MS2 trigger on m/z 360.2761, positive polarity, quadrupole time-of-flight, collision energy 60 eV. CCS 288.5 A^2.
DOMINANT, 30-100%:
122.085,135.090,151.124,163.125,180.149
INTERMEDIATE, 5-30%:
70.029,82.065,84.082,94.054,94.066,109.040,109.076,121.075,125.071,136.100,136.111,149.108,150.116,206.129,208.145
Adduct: [M+H]+
Formula: C20H33N5O
Smiles: C=C(C)CN1CCC(NC(=O)N2CCc3c(nc(C(C)C)n3C)C2)CC1
